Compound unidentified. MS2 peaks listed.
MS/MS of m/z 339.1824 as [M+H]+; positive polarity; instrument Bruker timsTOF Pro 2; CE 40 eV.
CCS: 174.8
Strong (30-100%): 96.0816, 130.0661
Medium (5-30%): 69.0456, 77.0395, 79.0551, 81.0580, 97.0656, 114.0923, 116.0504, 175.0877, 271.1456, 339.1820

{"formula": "C19H22N4O2", "smiles": "N#Cc1ccc(CCC(=O)NC2CC(Cn3ccnc3)CC2O)cc1"}
